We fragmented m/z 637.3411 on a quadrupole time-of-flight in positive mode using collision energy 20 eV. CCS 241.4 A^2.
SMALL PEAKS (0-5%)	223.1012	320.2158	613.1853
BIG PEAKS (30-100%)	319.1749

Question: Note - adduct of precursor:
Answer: [2M+H]+
Question: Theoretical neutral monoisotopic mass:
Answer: 318.1667
Question: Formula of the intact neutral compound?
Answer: C14H21F3N4O
Question: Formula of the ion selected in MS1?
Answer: C28H43F6N8O2+
